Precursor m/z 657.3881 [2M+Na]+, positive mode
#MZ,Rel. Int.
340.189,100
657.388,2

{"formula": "C19H27NO3", "fragments": "340.189 C19H27NNaO3+", "instrument": "Bruker timsTOF Pro 2", "collision_energy": "20/40/60 eV combined", "ccs": "277.0"}
